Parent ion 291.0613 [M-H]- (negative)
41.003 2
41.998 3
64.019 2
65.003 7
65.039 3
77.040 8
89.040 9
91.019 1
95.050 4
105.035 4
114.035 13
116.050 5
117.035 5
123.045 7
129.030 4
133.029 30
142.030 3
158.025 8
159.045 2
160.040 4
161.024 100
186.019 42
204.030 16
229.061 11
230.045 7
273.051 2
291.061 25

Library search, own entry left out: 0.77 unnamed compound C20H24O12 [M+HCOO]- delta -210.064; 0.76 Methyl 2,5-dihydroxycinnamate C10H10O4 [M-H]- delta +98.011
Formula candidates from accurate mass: C14H10F6 (-0.3 ppm), C9H16F3O5P (-0.6 ppm), C9H16F4N2S2 (-1.8 ppm), C13H12N2O6 (-3.3 ppm), C19H10F2O (-4.8 ppm); 26 CHNOPSFCl formulas within 5 ppm
Based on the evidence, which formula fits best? C13H12N2O6
Class-specific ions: 41.998 = cyanate
Detected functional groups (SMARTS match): carboxylic acid, amide, phenol, primary amine, benzene ring
Structural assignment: O=C(O)C(N)CNC(=O)c1cc2ccc(O)cc2oc1=O
Which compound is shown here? HADA
Which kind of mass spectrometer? Orbitrap ID-X, MSn scans merged into one pseudo-MS2
CE: NCE 20/30/40/60 merged
